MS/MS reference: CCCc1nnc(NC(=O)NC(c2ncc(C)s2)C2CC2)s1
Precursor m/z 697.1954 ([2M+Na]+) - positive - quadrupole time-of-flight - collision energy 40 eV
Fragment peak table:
166.0422 <6>
191.0617 <100>
192.0203 <17>
192.0584 <3>
217.0414 <5>
217.0455 <8>
Collision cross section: 259.8
